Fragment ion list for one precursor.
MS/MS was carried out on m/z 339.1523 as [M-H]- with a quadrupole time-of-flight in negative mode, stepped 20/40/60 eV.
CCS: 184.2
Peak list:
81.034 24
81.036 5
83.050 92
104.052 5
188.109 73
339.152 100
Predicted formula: C20H21FN2O2. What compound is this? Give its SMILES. c1(C(C(=O)Nc2ccc(F)cc2C)N2CCCCC2=O)ccccc1. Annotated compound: N-(4-fluoro-2-methylphenyl)-2-(2-oxopiperidin-1-yl)-2-phenylacetamide.
